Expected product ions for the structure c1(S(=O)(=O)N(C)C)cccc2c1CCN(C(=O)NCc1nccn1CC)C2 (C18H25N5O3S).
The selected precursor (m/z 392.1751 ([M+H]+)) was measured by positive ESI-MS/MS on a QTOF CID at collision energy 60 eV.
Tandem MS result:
81.0454 23 C4H5N2+
109.0765 100 C6H9N2+
115.0550 3 C9H7+
117.0682 3 C9H9+
152.0822 7 C7H10N3O+
